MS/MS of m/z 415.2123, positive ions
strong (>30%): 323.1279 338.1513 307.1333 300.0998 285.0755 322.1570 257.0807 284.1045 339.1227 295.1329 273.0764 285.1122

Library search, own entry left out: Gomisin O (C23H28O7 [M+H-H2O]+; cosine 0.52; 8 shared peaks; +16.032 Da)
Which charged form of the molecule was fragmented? [M+H-H2O]+
Neutral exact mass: 432.2148
From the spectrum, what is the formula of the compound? C24H32O7
Total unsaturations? 9
Instrument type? Orbitrap ID-X
Collision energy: NCE 60
